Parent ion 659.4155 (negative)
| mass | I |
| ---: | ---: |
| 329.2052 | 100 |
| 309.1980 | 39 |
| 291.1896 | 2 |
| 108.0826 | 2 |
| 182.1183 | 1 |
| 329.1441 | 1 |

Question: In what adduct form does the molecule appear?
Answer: [2M-H]-
Question: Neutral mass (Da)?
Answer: 330.2119
Question: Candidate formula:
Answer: C17H28F2N2O2
Question: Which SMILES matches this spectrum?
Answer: O=C(NCC1CCC(F)(F)CC1)NC1CCOC2(CCCC2)C1
Question: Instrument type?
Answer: Bruker timsTOF Pro 2
Question: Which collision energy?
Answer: stepped 20/40/60 eV
Question: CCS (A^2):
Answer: 262.4
